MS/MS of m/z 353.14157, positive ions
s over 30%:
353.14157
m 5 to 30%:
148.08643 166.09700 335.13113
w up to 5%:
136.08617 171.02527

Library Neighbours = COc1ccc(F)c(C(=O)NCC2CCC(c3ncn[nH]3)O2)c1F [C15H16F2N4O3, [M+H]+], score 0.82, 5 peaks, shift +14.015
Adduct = [M+H]+
Formula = C16H18F2N4O3
Neutral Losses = H2O (water) to 335.13113
Rdbe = 9
Smiles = COc1ccc(F)c(C(=O)NCC2CCC(c3n[nH]c(C)n3)O2)c1F
Instrument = Orbitrap ID-X
Collision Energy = 20% (normalized)
